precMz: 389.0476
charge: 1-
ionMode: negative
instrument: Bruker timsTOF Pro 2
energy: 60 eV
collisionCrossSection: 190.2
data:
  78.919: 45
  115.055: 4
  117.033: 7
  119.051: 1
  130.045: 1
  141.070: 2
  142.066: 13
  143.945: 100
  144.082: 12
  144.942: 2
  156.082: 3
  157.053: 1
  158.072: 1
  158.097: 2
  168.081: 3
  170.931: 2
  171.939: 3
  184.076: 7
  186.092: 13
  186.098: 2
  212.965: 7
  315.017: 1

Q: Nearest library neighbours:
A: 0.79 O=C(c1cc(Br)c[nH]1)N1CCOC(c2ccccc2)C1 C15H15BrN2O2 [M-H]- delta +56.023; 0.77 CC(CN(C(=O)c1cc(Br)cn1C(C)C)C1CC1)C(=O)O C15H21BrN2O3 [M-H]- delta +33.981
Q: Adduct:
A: [M-H]-
Q: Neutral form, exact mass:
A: 390.0579
Q: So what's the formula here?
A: C18H19BrN2O3
Q: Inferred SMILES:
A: COC(=O)C1(c2ccccc2)CCN(C(=O)c2cc(Br)c[nH]2)CC1
Q: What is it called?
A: methyl 1-(4-bromo-1H-pyrrole-2-carbonyl)-4-phenylpiperidine-4-carboxylate
